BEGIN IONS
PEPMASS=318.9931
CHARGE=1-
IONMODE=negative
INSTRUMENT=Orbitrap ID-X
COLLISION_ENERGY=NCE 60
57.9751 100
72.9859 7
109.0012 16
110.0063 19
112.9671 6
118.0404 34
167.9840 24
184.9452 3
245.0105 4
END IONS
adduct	[M-H]-
candidate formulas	C10H7F3N4OS2 (-3.0 ppm), C10H10ClF4O3P (+3.6 ppm), C10H4F4N4O2S (+4.0 ppm); 45 CHNOPSFCl formulas within 5 ppm
formula	C10H7F3N4OS2
fragments	167.9840 C3HF3N3S-; 110.0063 C5H4NS-; 57.9751 CNS-
smiles	c1ccnc(SCC(=O)Nc2nnc(C(F)(F)F)s2)c1
